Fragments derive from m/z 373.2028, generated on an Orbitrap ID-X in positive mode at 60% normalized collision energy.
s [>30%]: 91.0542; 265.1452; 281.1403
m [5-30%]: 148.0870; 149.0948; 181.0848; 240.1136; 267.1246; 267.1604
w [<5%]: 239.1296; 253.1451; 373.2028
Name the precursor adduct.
[M+H]+
What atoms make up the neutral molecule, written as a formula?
C23H24N4O
Assigned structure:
c1ccc(CNc2nc(N3CCOc4ccccc43)nc3c2CCCC3)cc1
